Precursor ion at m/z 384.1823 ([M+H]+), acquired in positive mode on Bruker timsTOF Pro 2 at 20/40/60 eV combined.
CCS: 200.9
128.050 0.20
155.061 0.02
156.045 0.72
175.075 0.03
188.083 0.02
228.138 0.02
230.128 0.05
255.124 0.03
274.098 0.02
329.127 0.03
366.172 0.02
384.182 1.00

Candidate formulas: C23H21N5O (+1.1 ppm), C13H27FN5O5P (+4.3 ppm), C15H25F4N5S (-4.3 ppm), C18H21F4N5 (+4.5 ppm), C20H25N5OS (-7.7 ppm); 65 CHNOPSFCl formulas within 10 ppm. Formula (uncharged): C23H21N5O. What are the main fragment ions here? 156.045 C10H6NO+, 128.050 C9H6N+. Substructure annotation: amide; benzene ring; pyridine. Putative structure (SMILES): O=C(Nc1ccc(-c2nnc3n2CCCCC3)cc1)c1cccc2cccnc12.
